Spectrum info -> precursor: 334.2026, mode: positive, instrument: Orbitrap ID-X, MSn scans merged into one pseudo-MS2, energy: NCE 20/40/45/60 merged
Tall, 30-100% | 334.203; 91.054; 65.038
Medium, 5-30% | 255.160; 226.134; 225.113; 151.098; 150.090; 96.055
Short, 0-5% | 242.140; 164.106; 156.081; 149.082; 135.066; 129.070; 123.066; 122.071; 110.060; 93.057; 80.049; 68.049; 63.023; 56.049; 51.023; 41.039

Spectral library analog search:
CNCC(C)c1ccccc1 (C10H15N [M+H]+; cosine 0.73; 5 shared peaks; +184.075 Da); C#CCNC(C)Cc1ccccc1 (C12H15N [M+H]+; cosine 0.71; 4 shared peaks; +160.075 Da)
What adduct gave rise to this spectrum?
[M+H]+
Empirical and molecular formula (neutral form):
C20H23N5
Precursor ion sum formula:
C20H24N5+
Peak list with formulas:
255.160 C15H19N4+, 226.134 C14H16N3+, 225.113 C13H13N4+, 151.098 C7H11N4+, 150.090 C7H10N4+, 96.055 C4H6N3+, 91.054 C7H7+, 65.038 C5H5+
Structure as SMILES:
c1ccc(Cn2cnnc2C2CCCN(Cc3ccccn3)C2)cc1
